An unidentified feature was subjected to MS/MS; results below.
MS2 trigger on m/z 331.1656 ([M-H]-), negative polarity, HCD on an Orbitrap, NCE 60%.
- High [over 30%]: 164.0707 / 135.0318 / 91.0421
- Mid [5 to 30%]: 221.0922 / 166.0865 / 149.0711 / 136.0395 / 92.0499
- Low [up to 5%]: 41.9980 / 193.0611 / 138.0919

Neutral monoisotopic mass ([M-H]-): 331.1656 + 1.0073 = 332.1729 Da
Candidate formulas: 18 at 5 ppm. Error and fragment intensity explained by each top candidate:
C13H25ClN6O2 +0.4 ppm, 100%
C12H25N6O3P +0.9 ppm, 100%
C18H24N2O4 -2.2 ppm, 100%
Parsimony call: C18H24N2O4 (-2.2 ppm, RDBE 8) beats C13H25ClN6O2, which covers the fragments equally but needs more heteroatom kinds.
Annotated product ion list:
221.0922 C11H13N2O3-, loss of C7H10O
166.0865 C9H12NO2-, loss of C9H11NO2
164.0707 C9H10NO2-, loss of C9H13NO2
135.0318 C7H5NO2-, loss of C11H18NO2
91.0421 C6H5N-, loss of C12H18NO4
Putative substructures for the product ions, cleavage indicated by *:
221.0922 *NCC(=O)Nc1cccc(C(=O)OCC)c1
164.0707 *Nc1cccc(C(=O)OCC)c1
135.0318 *Nc1cccc(C(=O)O*)c1
91.0421 *Nc1cccc(*)c1
The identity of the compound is CCOC(=O)c1cccc(NC(=O)CNC(=O)C2CCCCC2)c1, formula C18H24N2O4.
